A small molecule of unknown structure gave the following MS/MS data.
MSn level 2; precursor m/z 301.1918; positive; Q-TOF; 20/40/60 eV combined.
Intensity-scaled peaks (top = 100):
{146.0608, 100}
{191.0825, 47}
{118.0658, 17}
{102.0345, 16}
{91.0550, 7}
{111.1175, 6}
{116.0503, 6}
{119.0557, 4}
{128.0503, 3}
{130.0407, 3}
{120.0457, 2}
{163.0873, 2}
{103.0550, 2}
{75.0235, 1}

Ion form [M+H]+; neutral M computed as 301.1918 - 1.0073 = 300.1845.
17 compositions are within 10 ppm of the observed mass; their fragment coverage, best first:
C18H24N2O2 +2.5 ppm, 96%
C8H22F2N8O2 +3.8 ppm, 27%
C9H26FN6O2P +2.1 ppm, 26%
The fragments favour C18H24N2O2 (+2.5 ppm; RDBE 8).
The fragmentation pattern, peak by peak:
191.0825 C10H11N2O2+, loss of C8H14
146.0608 C9H8NO+, loss of C9H17NO
128.0503 C9H6N+, loss of C9H19NO2
118.0658 C8H8N+, loss of C10H17NO2
116.0503 C8H6N+, loss of C10H19NO2
111.1175 C8H15+, loss of C10H10N2O2
102.0345 C7H4N+, loss of C11H21NO2
91.0550 C7H7+, loss of C11H18N2O2
Structure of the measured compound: 2-(3-cyanophenoxy)-N-(1,4-dimethylcyclohexyl)propanamide, C18H24N2O2, CC1CCC(C)(NC(=O)C(C)Oc2cccc(C#N)c2)CC1.
